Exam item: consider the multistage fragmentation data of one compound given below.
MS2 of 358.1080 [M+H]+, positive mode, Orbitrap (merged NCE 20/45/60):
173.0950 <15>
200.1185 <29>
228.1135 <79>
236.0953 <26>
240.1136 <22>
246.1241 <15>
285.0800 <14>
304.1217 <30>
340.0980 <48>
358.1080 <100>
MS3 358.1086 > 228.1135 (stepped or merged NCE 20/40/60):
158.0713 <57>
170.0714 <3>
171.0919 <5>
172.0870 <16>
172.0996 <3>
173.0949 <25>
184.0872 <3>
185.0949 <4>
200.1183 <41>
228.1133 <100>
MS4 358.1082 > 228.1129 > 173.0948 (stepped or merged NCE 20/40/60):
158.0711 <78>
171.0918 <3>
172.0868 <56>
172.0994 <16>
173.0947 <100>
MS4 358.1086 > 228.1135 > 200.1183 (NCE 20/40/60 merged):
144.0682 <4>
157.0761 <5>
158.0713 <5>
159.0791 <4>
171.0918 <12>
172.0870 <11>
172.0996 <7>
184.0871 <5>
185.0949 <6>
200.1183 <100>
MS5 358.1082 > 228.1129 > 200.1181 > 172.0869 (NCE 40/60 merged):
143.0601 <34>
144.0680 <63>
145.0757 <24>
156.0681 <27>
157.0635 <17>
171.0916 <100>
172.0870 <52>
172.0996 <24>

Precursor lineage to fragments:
C16H22Cl2N3O2+ -(C3H8Cl2O)-> C13H14N3O+ -(C3H3O)-> C10H11N3+
C16H22Cl2N3O2+ -(C3H8Cl2O)-> C13H14N3O+ -(CO)-> C12H14N3+ -(C2H4)-> C10H10N3+
FORMULA	C16H21Cl2N3O2
CLASS	Benzimidazoles
SMILES	Cn1c(CCCC(=O)O)nc2cc(N(CCCl)CCCl)ccc21
NAME	Bendamustine
